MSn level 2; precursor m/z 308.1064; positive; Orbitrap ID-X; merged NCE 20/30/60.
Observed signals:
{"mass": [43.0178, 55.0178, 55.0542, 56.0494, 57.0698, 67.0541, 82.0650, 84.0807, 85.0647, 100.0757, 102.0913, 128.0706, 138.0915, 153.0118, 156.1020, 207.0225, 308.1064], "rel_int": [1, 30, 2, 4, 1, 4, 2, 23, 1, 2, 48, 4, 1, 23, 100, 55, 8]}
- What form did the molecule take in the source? [M+H]+
- Neutral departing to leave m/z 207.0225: C5H11NO
- What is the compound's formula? C14H17N3O3S
- Groups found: amide; alcohol; pyrrolidine; thiophene; pyrimidine
- Predicted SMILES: O=C(CCn1cnc2sccc2c1=O)N1CCC(CO)C1
- What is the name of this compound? 3-{3-[3-(hydroxymethyl)pyrrolidin-1-yl]-3-oxopropyl}-3H,4H-thieno[2,3-d]pyrimidin-4-one
